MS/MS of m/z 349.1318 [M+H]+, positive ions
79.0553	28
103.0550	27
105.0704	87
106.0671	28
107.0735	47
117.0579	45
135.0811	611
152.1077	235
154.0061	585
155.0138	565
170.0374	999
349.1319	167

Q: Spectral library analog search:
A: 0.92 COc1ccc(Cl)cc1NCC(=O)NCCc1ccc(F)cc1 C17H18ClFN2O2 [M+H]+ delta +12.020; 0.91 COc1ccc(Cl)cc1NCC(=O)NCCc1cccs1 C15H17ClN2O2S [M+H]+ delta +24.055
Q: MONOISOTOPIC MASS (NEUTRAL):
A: 348.1241
Q: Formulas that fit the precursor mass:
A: C18H21ClN2O3 (+1.3 ppm), C14H22F2N4S2 (-2.5 ppm), C14H14F2N8O (-3.8 ppm); 87 CHNOPSFCl formulas within 10 ppm
Q: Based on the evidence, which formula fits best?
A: C18H21ClN2O3
Q: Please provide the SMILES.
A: COc1ccc(CCNC(=O)CNc2cc(Cl)ccc2OC)cc1
Q: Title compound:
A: 2-[(5-chloro-2-methoxyphenyl)amino]-N-[2-(4-methoxyphenyl)ethyl]acetamide
Q: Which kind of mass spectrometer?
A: Bruker timsTOF Pro 2
Q: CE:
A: stepped 20/40/60 eV
Q: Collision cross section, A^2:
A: 177.6
